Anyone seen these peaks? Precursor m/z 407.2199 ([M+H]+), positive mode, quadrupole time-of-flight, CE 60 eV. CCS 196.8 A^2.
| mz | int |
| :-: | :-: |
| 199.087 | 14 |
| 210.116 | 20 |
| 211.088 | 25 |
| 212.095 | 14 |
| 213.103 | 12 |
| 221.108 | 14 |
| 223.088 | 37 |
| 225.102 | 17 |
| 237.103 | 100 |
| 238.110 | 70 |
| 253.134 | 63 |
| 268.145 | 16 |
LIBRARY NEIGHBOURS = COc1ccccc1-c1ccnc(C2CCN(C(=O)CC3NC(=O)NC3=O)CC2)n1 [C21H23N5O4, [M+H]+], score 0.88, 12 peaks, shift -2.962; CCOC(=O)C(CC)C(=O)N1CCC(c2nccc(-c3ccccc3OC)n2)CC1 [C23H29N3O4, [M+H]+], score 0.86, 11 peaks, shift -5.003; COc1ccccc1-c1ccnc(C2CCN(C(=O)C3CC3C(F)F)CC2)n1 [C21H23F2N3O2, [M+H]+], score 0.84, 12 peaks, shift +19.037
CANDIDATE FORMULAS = C19H35FN2O2S2 (+0.6 ppm), C11H29ClF2N10O2 (-1.3 ppm), C15H31F4N4O2P (+1.3 ppm), C22H26N6O2 (+2.2 ppm); 90 CHNOPSFCl formulas within 10 ppm
FORMULA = C22H26N6O2
FRAGMENTS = 253.134 C16H17N2O+, 237.103 C15H13N2O+, 223.088 C14H11N2O+, 211.088 C13H11N2O+, 210.116 C14H14N2+
SMILES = COc1ccccc1-c1ccnc(C2CCN(C(=O)CCCc3c[nH]nn3)CC2)n1
